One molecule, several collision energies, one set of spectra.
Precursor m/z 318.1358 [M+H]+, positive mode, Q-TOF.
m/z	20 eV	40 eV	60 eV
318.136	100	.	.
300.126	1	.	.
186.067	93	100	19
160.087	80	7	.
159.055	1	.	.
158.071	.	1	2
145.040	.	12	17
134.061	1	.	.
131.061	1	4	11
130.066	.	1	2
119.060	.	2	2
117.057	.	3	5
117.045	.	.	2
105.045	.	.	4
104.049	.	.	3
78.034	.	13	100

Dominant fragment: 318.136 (C18H16N5O+) at low energy, 78.034 (C5H4N+) at high energy.
1. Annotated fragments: 186.067 C10H8N3O+; 160.087 C9H10N3+; 131.061 C8H7N2+; 78.034 C5H4N+
2. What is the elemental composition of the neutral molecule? C18H15N5O
3. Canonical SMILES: n1(-c2ccccn2)ncc(C(=O)Nc2cccc3[nH]ccc23)c1C
